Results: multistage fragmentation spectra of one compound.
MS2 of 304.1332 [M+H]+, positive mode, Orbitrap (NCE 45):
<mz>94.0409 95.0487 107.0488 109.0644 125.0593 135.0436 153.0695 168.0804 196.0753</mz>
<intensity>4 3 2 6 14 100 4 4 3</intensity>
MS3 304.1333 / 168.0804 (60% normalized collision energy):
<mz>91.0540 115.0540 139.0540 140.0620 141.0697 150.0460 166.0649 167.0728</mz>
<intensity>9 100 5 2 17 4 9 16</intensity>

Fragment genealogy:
C20H18NO2+, minus C8H8O2 gives C12H10N+
formula	C20H17NO2
smiles	COc1cccc(C(=O)Nc2cccc(-c3ccccc3)c2)c1
